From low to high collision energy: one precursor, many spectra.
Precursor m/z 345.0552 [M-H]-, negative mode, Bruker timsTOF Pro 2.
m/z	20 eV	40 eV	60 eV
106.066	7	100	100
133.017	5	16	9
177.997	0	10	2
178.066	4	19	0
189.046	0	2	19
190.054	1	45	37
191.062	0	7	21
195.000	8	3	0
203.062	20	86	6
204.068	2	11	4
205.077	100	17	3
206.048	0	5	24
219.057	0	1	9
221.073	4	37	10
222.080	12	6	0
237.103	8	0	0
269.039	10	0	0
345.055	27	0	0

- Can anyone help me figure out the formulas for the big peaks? 177.997 C8H4NO2S-, 133.017 C7H3NO2-, 106.066 C7H8N-
- What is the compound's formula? C16H14N2O5S
- Structural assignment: COc1cc(C#N)ccc1S(=O)(=O)N(C)c1ccccc1C(=O)O
